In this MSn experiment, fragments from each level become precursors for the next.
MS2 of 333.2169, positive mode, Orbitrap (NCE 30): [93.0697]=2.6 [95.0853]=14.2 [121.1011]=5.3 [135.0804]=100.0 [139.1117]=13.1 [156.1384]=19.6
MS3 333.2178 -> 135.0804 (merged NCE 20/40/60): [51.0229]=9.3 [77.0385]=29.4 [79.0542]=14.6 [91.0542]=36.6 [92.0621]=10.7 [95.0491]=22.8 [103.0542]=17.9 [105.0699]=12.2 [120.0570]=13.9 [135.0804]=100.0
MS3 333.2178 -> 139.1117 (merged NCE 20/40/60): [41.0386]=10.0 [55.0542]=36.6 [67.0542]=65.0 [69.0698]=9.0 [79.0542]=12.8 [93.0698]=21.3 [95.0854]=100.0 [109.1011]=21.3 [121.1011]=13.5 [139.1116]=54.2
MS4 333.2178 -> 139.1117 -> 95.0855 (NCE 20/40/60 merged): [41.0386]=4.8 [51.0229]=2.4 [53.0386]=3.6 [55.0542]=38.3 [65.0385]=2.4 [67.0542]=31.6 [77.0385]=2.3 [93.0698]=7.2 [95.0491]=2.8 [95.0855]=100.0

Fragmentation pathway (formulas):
C19H29N2O3+ -(C10H18N2O2)-> C9H11O+
C19H29N2O3+ -(C10H14N2O2)-> C9H15O+ -(C2H4O)-> C7H11+
Adduct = [M+H]+
Formula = C19H28N2O3
Smiles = COc1cc(CNC(=O)NC2CCCC23CCOCC3)ccc1C
